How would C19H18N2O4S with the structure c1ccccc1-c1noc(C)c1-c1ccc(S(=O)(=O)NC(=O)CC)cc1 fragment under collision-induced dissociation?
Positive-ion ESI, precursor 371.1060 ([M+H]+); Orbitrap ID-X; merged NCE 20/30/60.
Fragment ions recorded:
55.018=32 [C3H3O+] 103.054=50 132.057=20 134.979=17 149.059=100 152.989=23 165.070=18 192.081=30 [C14H10N+] 219.068=19 220.076=26 [C15H10NO+] 234.091=41 [C16H12NO+] 250.085=25 371.105=66 [C19H19N2O4S+]
